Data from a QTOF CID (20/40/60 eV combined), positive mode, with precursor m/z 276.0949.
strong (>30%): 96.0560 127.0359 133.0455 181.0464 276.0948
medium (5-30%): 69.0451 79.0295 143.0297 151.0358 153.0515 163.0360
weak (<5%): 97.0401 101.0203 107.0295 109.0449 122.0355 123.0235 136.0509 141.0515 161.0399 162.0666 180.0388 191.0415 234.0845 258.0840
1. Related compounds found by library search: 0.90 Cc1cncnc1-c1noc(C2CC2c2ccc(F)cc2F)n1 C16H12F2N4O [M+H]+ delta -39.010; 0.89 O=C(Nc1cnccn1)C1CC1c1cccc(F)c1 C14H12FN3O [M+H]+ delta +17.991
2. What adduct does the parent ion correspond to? [M+H]+
3. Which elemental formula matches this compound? C14H11F2N3O
4. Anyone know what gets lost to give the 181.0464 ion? C4H5N3
5. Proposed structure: O=C(Nc1cnccn1)C1CC1c1ccc(F)cc1F
